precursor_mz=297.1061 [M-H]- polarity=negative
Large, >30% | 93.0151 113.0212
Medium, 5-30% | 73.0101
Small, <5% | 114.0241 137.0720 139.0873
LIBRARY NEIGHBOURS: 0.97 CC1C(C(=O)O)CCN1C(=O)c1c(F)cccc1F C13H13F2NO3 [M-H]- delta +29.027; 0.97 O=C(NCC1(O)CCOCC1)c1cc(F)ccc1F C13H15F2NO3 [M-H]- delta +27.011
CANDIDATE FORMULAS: C9H14N8O4 (-1.4 ppm), C14H16F2N2O3 (+1.6 ppm), C11H23ClN2O3S (+5.3 ppm), C7H13F3N8O2 (+6.8 ppm); 37 CHNOPSFCl formulas within 10 ppm
FORMULA: C14H16F2N2O3
PRECURSOR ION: C14H15F2N2O3-
FRAGMENTS: 113.0212 C6H3F2-, 93.0151 C6H2F-
SMILES: C1CN(C(C)C(=O)O)CCN1C(=O)c1c(F)cccc1F
INSTRUMENT: Bruker timsTOF Pro 2
COLLISION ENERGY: 40 eV
CCS: 172.8
